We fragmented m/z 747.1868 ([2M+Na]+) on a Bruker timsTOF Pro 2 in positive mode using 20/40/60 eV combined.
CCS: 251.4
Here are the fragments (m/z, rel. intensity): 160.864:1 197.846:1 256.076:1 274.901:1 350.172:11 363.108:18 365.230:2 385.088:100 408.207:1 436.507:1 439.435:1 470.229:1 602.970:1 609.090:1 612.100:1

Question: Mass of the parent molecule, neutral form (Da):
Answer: 362.0991
Question: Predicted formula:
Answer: C17H13F3N4O2
Question: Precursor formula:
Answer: C34H26F6N8NaO4+
